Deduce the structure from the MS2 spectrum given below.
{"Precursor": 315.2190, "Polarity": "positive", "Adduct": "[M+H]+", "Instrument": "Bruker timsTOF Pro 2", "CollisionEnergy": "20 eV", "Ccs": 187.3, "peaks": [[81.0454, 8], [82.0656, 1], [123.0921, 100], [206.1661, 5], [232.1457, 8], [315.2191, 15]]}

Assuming [M+H]+, subtracting the adduct gives 315.2190 - 1.0073 = 314.2117 Da for the neutral.
Accurate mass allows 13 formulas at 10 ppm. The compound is C18H26N4O (+3.4 ppm, 8 rings plus double bonds).
Proposed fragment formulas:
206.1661 C12H20N3+, loss of C6H7NO
123.0921 C7H11N2+, loss of C11H16N2O
81.0454 C4H5N2+, loss of C14H22N2O
Everything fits Cc1cccc(OC2CCN(Cc3cnn(C(C)C)c3)CC2)n1, a C18H26N4O molecule.
